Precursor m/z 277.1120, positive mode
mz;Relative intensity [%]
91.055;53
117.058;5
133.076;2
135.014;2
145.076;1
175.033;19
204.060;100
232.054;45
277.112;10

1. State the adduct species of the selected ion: [M+H]+
2. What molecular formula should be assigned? C13H16N4OS
3. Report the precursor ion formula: C13H17N4OS+
4. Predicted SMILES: CCNC(=O)CNc1nnc(Cc2ccccc2)s1
5. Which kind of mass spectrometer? Bruker timsTOF Pro 2
6. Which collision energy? 20/40/60 eV combined
7. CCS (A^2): 166.5
